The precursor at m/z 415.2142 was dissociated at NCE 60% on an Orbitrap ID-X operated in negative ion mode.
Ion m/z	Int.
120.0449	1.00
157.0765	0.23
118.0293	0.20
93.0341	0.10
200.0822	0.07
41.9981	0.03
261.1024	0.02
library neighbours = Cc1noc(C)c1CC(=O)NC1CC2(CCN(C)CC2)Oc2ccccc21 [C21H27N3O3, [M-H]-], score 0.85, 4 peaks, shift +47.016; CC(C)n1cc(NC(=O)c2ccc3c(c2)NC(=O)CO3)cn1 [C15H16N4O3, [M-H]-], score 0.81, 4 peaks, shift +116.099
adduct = [M-H]-
candidate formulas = C17H30ClFN8O (-0.1 ppm), C25H28N4O2 (+0.6 ppm), C22H32ClF3N2 (+2.1 ppm), C15H29FN10OS (-3.8 ppm), C24H33ClN2O2 (-3.8 ppm); 52 CHNOPSFCl formulas within 5 ppm
formula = C25H28N4O2
precursor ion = C25H27N4O2-
smiles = Cc1[nH]c(-c2ccccc2)nc1C(=O)NC1CC2(CCN(C)CC2)Oc2ccccc21
